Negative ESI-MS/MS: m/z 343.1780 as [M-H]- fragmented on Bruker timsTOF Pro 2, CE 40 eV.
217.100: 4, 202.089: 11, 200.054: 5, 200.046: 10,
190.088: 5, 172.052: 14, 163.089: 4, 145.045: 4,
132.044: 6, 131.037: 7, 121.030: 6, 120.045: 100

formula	C18H24N4O3
precursor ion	C18H23N4O3-
smiles	CC(C)(NC(C)=O)c1noc(C(NC(=O)c2ccccc2)C(C)C)n1
